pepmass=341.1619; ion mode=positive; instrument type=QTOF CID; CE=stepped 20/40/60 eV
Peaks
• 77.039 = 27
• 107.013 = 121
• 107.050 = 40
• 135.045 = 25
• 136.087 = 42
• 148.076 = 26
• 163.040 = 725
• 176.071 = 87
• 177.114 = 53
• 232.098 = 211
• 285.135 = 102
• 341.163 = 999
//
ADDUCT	[M+H]+
NEUTRAL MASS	340.1535
PRECURSOR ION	C18H21N4O3+
FRAGMENTS	285.135 C15H17N4O2+; 232.098 C13H14NO3+; 177.114 C9H13N4+; 176.071 C10H10NO2+; 163.040 C9H7O3+; 136.087 C7H10N3+; 107.050 C7H7O+; 107.013 C6H3O2+
DIAGNOSTIC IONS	77.039 = phenyl
FORMULA	C18H20N4O3
RDBE	11
GROUPS	amide; aniline nitrogen; benzene ring; piperazine; pyrimidine
SMILES	Cc1nccc(N2CCN(C(=O)c3cccc4c3OCCO4)CC2)n1
